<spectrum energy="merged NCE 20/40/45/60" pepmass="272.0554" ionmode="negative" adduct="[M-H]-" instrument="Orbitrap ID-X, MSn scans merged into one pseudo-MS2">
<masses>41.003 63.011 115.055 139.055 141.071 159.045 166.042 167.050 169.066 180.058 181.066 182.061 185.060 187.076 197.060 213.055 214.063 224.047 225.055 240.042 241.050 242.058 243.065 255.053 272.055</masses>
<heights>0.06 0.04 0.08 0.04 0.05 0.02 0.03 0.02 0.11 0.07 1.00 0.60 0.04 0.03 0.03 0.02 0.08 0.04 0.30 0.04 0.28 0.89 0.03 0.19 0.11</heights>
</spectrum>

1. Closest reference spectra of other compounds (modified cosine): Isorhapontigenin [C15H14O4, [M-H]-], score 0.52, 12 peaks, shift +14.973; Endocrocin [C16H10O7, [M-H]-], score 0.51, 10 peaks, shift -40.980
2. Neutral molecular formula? C14H11NO5
3. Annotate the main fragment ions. 242.058 C14H10O4-, 225.055 C14H9O3-, 181.066 C13H9O-
4. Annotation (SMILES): Cc1ccc(C(=O)c2cc(O)c(O)c([N+](=O)[O-])c2)cc1
5. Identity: Tolcapone
